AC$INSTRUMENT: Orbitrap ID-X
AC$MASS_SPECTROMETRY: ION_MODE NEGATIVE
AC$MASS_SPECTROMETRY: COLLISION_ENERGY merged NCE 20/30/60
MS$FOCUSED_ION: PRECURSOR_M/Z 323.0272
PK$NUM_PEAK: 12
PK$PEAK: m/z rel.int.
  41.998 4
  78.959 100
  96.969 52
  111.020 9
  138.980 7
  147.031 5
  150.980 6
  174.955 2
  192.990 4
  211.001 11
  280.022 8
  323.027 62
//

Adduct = [M-H]-
Candidate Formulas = C12H7ClF2N6O (+2.1 ppm), C12H18ClO4PS (-2.2 ppm), C7H15F2N2O6PS (-3.6 ppm), C9H13N2O9P (-4.3 ppm), C12H15ClFO5P (+4.7 ppm); 59 CHNOPSFCl formulas within 5 ppm
Formula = C9H13N2O9P
Precursor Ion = C9H12N2O9P-
Diagnostic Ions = 96.969 = dihydrogen phosphate, 78.959 = metaphosphate, 41.998 = cyanate
Np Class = Carbohydrates / Nucleosides
Name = Uridine 5'-monophosphate
Smiles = O=c1ccn(C2OC(COP(=O)(O)O)C(O)C2O)c(=O)[nH]1
